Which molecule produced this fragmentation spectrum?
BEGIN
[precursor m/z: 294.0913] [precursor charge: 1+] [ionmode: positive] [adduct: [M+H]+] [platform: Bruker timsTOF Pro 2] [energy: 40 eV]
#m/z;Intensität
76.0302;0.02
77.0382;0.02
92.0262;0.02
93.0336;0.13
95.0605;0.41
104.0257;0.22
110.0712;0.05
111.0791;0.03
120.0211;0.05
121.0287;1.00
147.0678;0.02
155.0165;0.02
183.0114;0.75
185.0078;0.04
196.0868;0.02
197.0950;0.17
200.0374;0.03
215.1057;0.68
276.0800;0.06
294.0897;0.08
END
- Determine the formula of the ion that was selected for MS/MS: C13H16N3O3S+
- Annotated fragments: 215.1057 C12H13N3O+, 183.0114 C8H7O3S+, 95.0605 C5H7N2+
- Loss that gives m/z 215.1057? CH3O2S
- Neutral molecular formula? C13H15N3O3S
- Does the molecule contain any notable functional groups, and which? amide, benzene ring, pyrazole
- Which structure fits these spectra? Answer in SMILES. Cc1n[nH]c(C)c1NC(=O)c1ccc(S(C)(=O)=O)cc1
- So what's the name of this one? N-(3,5-dimethyl-1H-pyrazol-4-yl)-4-methanesulfonylbenzamide
